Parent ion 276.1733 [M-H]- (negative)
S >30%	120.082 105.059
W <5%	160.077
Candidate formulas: C13H28NO3P (-0.4 ppm), C12H24FN3O3 (+1.5 ppm), C8H23N9S (+3.1 ppm), C15H23N3O2 (+5.6 ppm); 9 CHNOPSFCl formulas within 10 ppm. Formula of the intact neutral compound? C15H23N3O2. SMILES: C(C)c1cccc(NC(=O)CN(C)CCC(=O)NC)c1. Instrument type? Bruker timsTOF Pro 2. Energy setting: 60 eV. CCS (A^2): 172.8.
